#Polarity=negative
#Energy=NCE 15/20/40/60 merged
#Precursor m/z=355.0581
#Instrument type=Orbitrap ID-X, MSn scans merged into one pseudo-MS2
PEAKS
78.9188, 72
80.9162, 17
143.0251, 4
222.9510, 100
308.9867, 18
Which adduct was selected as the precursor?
[M+Cl]-
Elemental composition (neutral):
C15H11F3N4O
Annotated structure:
N#Cc1ncccc1N1CC(Oc2ccnc(C(F)(F)F)c2)C1
Which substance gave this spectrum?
3-(3-{[2-(trifluoromethyl)pyridin-4-yl]oxy}azetidin-1-yl)pyridine-2-carbonitrile
